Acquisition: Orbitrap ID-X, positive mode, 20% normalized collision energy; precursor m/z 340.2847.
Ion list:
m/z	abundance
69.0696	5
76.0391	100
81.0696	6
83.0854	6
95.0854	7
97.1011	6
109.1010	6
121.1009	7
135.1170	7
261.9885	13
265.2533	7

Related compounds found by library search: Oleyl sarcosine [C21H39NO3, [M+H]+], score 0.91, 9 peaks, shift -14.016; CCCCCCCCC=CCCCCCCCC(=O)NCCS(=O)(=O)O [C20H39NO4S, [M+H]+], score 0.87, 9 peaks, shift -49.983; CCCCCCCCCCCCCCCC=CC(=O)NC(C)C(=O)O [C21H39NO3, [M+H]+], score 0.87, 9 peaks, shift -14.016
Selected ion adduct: [M+H]+
Empirical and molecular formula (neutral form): C20H37NO3
Neutral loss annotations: C2H5NO2 (glycine) to 265.2533
State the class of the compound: Carboxylic acids and derivatives / Amino acids, peptides, and analogues
Where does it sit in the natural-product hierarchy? Fatty acids > Fatty amides > N-acyl amines
Identify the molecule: N-oleoylglycine
Predicted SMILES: CCCCCCCCC=CCCCCCCCC(=O)NCC(=O)O
In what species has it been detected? Homo sapiens
